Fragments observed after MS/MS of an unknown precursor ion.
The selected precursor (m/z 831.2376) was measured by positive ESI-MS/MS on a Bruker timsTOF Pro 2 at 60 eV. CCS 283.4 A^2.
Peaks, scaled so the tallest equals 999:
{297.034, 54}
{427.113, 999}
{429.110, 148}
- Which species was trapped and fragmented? [2M+Na]+
- Neutral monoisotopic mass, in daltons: 404.1228
- Write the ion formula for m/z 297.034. C10H14N2NaO3S2+
- So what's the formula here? C20H24N2O3S2
- RDB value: 10
- Identify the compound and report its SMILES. c12ccccc1C(NC(=O)c1sccc1S(=O)(=O)N1CCCCC1)CCC2
- Identified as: 3-(piperidine-1-sulfonyl)-N-(1,2,3,4-tetrahydronaphthalen-1-yl)thiophene-2-carboxamide
